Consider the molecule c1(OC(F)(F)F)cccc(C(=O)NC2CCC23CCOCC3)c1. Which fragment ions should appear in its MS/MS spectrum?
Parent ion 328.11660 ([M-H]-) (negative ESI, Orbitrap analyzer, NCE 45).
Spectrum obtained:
84.99017 [100] (CF3O-), 144.04506 [13] (C9H6NO-), 162.05577 [3] (C9H8NO2-), 164.05150 [2], 230.04338 [26] (C10H7F3NO2-)
